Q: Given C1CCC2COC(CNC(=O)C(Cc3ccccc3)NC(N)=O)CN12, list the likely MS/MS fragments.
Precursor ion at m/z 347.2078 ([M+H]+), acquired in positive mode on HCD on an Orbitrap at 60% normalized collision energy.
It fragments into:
70.0648 3 C4H8N+
84.0805 6 C5H10N+
93.0696 3 C7H9+
96.0805 8 C6H10N+
98.0961 7 C6H12N+
103.0539 8 C8H7+
112.1118 5 C7H14N+
114.0911 18 C6H12NO+
120.0806 100 C8H10N+
126.0912 3 C7H12NO+
128.1068 7 C7H14NO+
138.0913 2 C8H12NO+
140.1068 60 C8H14NO+
157.1335 27 C8H17N2O+
